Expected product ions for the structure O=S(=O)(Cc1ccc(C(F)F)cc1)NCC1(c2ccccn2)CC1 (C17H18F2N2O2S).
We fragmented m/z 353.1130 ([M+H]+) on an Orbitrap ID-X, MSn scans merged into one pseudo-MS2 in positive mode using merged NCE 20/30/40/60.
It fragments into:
Intense [over 30%] | 89.039 [C7H5+]	91.054 [C7H7+]	117.057 [C8H7N+]
Moderate [5 to 30%] | 63.023 [C5H3+]	65.039	78.034 [C5H4N+]	90.046 [C7H6+]	96.044	132.081 [C9H10N+]	141.051 [C8H7F2+]
Faint [up to 5%] | 51.023 [C4H3+]	62.015 [C5H2+]	64.031	75.023 [C6H3+]	116.049 [C8H6N+]	195.059 [C9H11N2OS+]
